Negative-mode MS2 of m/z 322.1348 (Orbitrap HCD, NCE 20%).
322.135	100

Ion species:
[M-H]-
Formula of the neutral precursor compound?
C19H18FN3O
